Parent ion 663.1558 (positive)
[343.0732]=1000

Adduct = [2M+Na]+
Formula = C15H16N2O4S
Instrument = Bruker timsTOF Pro 2
Collision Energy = stepped 20/40/60 eV
Ccs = 237.9
